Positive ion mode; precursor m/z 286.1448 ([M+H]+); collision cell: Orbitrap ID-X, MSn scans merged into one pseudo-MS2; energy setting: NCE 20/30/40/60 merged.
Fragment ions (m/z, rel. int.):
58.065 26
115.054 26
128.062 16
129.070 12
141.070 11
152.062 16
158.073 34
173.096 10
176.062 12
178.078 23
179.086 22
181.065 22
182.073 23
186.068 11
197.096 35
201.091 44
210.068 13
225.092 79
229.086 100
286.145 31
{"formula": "C17H19NO3", "np_class": "Alkaloids > Tyrosine alkaloids > Amarylidaceae alkaloids", "smiles": "COc1ccc2c3c1OC1CC(=O)C=CC31CCN(C)C2", "name": "Galanthaminone"}
